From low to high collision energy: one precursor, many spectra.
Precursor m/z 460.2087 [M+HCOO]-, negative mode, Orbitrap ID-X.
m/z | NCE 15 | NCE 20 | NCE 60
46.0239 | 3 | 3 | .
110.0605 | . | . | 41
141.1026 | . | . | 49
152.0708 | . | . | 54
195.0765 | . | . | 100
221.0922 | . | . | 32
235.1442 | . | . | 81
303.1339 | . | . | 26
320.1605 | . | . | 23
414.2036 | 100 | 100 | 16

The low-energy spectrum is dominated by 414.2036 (C22H28N3O5-), the high-energy spectrum by 195.0765 (C9H11N2O3-).
{"formula": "C22H29N3O5", "smiles": "COC(=O)c1c(C)[nH]c(C(=O)N2CCC(CC(=O)NCc3ccc(C)o3)CC2)c1C"}
